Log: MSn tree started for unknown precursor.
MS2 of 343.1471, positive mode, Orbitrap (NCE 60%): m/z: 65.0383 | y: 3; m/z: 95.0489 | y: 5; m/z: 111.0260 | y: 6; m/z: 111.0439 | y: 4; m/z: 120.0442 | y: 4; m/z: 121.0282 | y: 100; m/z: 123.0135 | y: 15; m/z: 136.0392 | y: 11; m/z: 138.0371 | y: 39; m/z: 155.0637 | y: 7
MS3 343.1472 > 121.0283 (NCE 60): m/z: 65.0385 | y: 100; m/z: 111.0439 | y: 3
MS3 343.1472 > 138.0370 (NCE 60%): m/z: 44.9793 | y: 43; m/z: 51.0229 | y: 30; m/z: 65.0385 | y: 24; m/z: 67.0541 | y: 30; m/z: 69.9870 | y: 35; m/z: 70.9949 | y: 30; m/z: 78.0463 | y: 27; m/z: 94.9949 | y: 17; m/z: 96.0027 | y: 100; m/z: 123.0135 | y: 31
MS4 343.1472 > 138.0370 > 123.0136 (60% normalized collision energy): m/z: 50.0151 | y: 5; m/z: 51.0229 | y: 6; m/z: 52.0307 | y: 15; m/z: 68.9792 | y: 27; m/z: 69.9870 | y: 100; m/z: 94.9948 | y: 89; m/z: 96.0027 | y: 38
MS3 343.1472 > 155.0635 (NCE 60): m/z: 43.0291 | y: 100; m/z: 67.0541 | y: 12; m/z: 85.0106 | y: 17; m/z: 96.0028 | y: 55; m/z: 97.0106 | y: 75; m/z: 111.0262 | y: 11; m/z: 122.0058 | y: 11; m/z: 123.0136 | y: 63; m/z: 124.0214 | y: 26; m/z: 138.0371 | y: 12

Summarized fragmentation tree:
C19H23N2O2S+ -(C12H18N2S)-> C7H5O2+
C19H23N2O2S+ -(C12H15NO2)-> C7H8NS+ -(CH3)-> C6H5NS+
C19H23N2O2S+ -(C12H12O2)-> C7H11N2S+
{"adduct": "[M+H]+", "formula": "C19H22N2O2S", "smiles": "CCc1ccc(C=NNC(=O)c2ccc(OC3CCCC3)cc2)s1", "name": "4-(cyclopentyloxy)-N'-[(5-ethyl-2-thienyl)methylene]benzohydrazide"}
